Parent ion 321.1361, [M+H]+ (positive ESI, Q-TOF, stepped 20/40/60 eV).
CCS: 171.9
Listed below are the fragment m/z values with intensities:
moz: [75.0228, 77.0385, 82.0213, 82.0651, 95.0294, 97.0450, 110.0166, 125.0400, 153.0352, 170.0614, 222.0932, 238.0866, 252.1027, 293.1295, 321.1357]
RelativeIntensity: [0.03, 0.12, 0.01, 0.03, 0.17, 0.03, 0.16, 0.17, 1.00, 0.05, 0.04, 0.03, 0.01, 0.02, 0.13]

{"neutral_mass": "320.1285", "precursor_ion": "C15H18FN4O3+", "fragments": "153.0352 C8H6FO2+, 125.0400 C7H6FO+, 95.0294 C6H4F+", "diagnostic_ions": "77.0385 = phenyl", "formula": "C15H17FN4O3", "rdbe": "9", "groups": "amide, alcohol, methoxy, benzene ring, pyrrolidine, aryl fluoride", "smiles": "COc1cccc(C(=O)N2CCC(O)(Cn3ccnn3)C2)c1F"}
